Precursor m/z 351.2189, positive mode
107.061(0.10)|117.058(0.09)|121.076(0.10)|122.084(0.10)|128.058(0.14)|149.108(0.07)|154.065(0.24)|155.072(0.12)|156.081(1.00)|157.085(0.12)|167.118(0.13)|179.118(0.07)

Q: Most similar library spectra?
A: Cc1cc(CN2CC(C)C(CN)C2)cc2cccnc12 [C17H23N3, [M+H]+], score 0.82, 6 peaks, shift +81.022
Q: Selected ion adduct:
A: [M+H]+
Q: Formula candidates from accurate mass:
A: C19H31N2O2P (-2.0 ppm), C11H27FN10S (-2.5 ppm), C21H26N4O (+2.7 ppm), C18H32F2O2S (+7.2 ppm), C19H36Cl2O (-7.7 ppm); 26 CHNOPSFCl formulas within 10 ppm
Q: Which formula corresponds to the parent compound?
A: C21H26N4O
Q: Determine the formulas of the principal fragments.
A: 167.118 C9H15N2O+, 156.081 C11H10N+, 154.065 C11H8N+
Q: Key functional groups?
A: secondary amine; benzene ring; pyridine; imidazole
Q: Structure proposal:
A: c1cn(C)c(C2OCCCC2CNCc2cc(C)c3ncccc3c2)n1
Q: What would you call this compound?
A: {[(2R,3S)-2-(1-methyl-1H-imidazol-2-yl)oxan-3-yl]methyl}[(8-methylquinolin-6-yl)methyl]amine
Q: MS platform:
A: Bruker timsTOF Pro 2
Q: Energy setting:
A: 60 eV
Q: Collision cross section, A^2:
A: 188.0
